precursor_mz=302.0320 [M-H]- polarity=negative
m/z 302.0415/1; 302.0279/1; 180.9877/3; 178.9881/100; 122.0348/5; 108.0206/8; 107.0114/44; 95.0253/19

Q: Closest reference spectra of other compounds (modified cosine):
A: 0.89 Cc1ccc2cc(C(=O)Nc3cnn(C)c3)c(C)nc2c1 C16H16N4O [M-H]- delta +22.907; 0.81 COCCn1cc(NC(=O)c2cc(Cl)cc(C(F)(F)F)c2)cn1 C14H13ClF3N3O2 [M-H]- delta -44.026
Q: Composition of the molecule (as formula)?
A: C12H9ClF3N3O
Q: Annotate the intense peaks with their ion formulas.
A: 178.9881 C7H3ClF3-, 122.0348 C5H4N3O-, 108.0206 C4H2N3O-, 95.0253 C4H3N2O-
Q: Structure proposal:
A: Cn1cc(NC(=O)c2cc(Cl)cc(C(F)(F)F)c2)cn1
Q: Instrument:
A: Bruker timsTOF Pro 2
Q: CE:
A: 40 eV
Q: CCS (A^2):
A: 163.6
